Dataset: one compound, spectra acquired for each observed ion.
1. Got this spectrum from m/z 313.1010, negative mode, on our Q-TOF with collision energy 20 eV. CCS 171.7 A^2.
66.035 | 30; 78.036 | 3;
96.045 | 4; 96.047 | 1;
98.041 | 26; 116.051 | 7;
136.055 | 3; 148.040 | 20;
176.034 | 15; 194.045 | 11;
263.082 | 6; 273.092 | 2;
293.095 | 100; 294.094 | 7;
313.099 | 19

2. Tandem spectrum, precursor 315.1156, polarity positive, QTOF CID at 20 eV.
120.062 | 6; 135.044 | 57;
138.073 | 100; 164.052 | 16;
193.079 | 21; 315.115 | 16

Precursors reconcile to 314.1083 from 313.1010 as [M-H]-, 314.1083 from 315.1156 as [M+H]+.
1. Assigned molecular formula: C14H16F2N2O4
2. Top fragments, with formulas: from the [M-H]- precursor, 293.095 C14H14FN2O4-, 176.034 C9H6NO3-, 148.040 C8H6NO2-, 98.041 C5H5FN-, 66.035 C4H4N-
3. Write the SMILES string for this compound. c12cc(CNC(=O)N3CC(F)(F)CC3CO)ccc1OCO2
4. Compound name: N-[(1,3-dioxaindan-5-yl)methyl]-4,4-difluoro-2-(hydroxymethyl)pyrrolidine-1-carboxamide
